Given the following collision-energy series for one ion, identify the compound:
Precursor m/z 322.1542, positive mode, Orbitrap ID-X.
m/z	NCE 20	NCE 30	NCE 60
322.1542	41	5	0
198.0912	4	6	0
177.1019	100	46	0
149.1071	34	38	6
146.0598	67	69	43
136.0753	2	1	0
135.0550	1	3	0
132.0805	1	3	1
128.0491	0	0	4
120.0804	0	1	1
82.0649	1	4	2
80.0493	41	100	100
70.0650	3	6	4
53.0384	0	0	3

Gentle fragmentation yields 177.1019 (C10H13N2O+) as the main ion, while stronger fragmentation makes 80.0493 (C5H6N+) the main ion.
Q: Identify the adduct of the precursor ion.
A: [M+H]+
Q: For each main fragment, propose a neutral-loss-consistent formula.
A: 177.1019 C10H13N2O+; 149.1071 C9H13N2+; 146.0598 C9H8NO+; 80.0493 C5H6N+
Q: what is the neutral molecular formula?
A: C19H19N3O2
Q: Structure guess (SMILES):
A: O=C(Cn1cccc1)N1CCC(Oc2ccc3ccccc3n2)C1
